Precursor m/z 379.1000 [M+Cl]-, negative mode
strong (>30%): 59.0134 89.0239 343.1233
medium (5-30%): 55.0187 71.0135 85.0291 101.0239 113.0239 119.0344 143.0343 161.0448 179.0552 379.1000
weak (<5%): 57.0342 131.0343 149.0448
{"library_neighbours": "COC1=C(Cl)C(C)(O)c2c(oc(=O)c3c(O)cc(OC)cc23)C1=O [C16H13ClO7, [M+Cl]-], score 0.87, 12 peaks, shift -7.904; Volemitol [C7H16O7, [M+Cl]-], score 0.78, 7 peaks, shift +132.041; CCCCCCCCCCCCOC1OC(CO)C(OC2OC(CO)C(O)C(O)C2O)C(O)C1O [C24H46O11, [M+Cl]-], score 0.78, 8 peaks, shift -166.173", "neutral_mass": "344.1319", "candidate_formulas": "C15H14F2N8 (-1.0 ppm), C12H23F2N2O5P (-1.9 ppm), C11H23Cl2FN6O (+3.4 ppm), C12H24O11 (-3.7 ppm); 33 CHNOPSFCl formulas within 5 ppm", "formula": "C12H24O11", "neutral_losses": "ClH (hydrogen chloride) to 343.1233", "np_class": "Carbohydrates > Saccharides", "smiles": "OCC(O)C(O)C(OC1OC(CO)C(O)C(O)C1O)C(O)CO", "reported_from": "Helianthus annuus", "instrument": "Orbitrap ID-X, MSn scans merged into one pseudo-MS2", "collision_energy": "merged NCE 20/30/40/60"}
